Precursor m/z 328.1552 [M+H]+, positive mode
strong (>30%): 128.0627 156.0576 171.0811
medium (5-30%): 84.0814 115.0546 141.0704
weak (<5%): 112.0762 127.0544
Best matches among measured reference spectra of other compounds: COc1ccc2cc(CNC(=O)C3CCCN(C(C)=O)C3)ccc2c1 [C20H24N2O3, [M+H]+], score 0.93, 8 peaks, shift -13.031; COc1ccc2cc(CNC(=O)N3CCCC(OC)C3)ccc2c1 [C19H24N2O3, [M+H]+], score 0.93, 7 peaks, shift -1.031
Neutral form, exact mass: 327.1471
Formulas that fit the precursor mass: C19H21NO4 (+2.6 ppm), C17H23F2NOS (+3.3 ppm), C12H26FN3O2S2 (+8.8 ppm), C12H26NO7P (+9.9 ppm); 39 CHNOPSFCl formulas within 10 ppm
What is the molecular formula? C19H21NO4
Q: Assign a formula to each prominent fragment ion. 171.0811 C12H11O+, 156.0576 C11H8O+, 128.0627 C10H8+
Q: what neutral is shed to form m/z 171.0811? C7H11NO3
What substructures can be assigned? carboxylic acid; amide; methoxy; benzene ring; pyrrolidine
Report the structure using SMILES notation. COc1ccc2cccc(CC(=O)N3CCC(C)(C(=O)O)C3)c2c1
MS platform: Bruker timsTOF Pro 2
CE: 60 eV
Collision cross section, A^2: 175.4
